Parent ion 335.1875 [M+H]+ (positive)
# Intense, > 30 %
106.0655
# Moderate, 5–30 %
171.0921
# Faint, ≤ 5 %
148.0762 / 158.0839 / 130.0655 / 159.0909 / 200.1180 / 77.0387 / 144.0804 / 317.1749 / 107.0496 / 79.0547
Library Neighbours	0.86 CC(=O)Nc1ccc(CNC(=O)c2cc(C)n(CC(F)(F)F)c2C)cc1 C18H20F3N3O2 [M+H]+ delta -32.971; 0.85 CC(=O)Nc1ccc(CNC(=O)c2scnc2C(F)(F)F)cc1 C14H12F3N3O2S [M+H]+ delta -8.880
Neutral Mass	334.1794
Formula	C20H22N4O
Fragments	171.0921 C11H11N2+, 148.0762 C9H10NO+, 106.0655 C7H8N+
Groups	amide, secondary amine, benzene ring, pyrazole
Smiles	CC(=O)Nc1ccc(CNCCc2ccc(-n3cccn3)cc2)cc1
Instrument	Bruker timsTOF Pro 2
Collision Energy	40 eV
Ccs	173.1
